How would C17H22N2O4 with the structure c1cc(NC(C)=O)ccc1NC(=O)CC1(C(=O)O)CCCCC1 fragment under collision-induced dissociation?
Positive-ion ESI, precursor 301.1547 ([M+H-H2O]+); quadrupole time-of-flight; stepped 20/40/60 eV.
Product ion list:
s [>30%]: 107.061 [C6H7N2+] / 273.160 [C16H21N2O2+]
m [5-30%]: 80.050 / 81.070 [C6H9+] / 97.102 [C7H13+] / 109.077 [C6H9N2+] / 149.072 [C8H9N2O+] / 151.087 [C8H11N2O+] / 177.067 [C9H9N2O2+] / 231.150 [C14H19N2O+] / 301.155 [C17H21N2O3+]
w [<5%]: 79.055 [C6H7+] / 92.050 [C6H6N+] / 95.087 [C7H11+] / 135.056 [C7H7N2O+] / 193.098 [C10H13N2O2+]
